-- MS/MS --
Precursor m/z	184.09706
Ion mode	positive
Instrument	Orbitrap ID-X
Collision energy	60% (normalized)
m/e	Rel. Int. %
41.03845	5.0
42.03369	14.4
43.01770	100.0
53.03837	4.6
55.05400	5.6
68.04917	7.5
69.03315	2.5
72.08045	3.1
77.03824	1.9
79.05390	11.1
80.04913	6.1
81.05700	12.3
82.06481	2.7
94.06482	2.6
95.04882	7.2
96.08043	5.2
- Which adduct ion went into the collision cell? [M+H]+
- Possible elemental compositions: C9H13NO3 (+1.3 ppm), C7H15F2NS (+2.5 ppm), C6H14FNO4 (-4.9 ppm)
- Formula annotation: C9H13NO3
- Elemental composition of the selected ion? C9H14NO3+
- What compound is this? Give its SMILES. CCC(C(=O)O)c1c(C)noc1C
